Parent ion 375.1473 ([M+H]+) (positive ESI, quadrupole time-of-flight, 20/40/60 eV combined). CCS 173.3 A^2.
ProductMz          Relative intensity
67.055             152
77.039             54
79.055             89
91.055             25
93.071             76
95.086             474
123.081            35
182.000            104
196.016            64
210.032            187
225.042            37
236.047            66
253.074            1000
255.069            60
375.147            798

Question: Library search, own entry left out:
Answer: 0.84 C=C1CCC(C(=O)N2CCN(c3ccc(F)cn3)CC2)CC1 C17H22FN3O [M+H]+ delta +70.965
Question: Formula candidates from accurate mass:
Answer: C16H21F3N4OS (+3.2 ppm), C20H26Cl2F2 (+5.5 ppm), C17H23FO8 (+6.2 ppm), C13H26O12 (-6.4 ppm), C16H29Cl2FO4 (-7.1 ppm); 106 CHNOPSFCl formulas within 10 ppm
Question: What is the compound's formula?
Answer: C16H21F3N4OS
Question: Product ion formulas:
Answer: 253.074 C8H12F3N4S+; 210.032 C6H7F3N3S+; 182.000 C4H3F3N3S+; 95.086 C7H11+; 67.055 C5H7+
Question: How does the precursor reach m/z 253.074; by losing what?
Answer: C8H10O
Question: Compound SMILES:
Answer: C(CC=C)(CC=C)C(=O)N1CCCN(c2nnc(C(F)(F)F)s2)CC1
